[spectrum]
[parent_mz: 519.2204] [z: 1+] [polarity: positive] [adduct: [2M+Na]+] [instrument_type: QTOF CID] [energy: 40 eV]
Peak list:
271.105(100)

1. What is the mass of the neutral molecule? 248.1161
2. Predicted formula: C13H16N2O3
